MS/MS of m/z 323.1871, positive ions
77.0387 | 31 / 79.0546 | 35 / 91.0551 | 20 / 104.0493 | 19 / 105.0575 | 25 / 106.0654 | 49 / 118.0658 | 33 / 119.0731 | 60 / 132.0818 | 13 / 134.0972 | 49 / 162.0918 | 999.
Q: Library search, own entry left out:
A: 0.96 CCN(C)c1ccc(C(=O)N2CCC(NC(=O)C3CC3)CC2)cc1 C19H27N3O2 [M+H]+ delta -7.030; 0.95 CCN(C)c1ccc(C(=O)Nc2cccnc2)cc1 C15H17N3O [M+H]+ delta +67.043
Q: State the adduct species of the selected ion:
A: [M+H]+
Q: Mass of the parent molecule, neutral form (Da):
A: 322.1794
Q: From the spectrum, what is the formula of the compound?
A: C19H22N4O
Q: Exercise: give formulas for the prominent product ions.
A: 162.0918 C10H12NO+; 134.0972 C9H12N+; 119.0731 C8H9N+; 118.0658 C8H8N+; 106.0654 C7H8N+; 79.0546 C6H7+; 77.0387 C6H5+
Q: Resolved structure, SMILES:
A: CCN(C)c1ccc(C(=O)N(CCC#N)Cc2ccccn2)cc1
Q: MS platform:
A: Bruker timsTOF Pro 2
Q: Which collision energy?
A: stepped 20/40/60 eV
Q: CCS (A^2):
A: 179.3
